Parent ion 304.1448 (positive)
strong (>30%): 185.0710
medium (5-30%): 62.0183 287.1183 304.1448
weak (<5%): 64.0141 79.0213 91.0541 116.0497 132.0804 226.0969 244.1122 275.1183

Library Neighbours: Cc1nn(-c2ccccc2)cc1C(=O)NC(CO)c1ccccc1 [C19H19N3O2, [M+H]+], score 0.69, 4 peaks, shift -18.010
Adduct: [M+H-H2O]+
Formula: C19H19N3O2
Diagnostic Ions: 91.0541 = benzyl/tropylium
Rdbe: 12
Smiles: OC(CNCc1cccc(Oc2ncccn2)c1)c1ccccc1
Instrument: Orbitrap ID-X
Collision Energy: 30% (normalized)
